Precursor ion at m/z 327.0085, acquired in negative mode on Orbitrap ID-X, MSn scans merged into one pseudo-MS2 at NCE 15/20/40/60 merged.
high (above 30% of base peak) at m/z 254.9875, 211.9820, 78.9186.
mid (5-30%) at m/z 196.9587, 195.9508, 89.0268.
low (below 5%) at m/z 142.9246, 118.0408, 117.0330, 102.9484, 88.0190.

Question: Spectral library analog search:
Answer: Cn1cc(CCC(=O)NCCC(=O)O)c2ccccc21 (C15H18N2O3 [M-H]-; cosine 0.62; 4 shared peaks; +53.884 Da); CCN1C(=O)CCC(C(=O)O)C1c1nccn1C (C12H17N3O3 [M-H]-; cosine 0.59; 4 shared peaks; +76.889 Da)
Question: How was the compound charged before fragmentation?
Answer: [M-H]-
Question: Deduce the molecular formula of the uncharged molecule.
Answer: C11H13BrN4O3
Question: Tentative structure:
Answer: CC(C)c1nn2cnn(CCC(=O)O)c(=O)c2c1Br
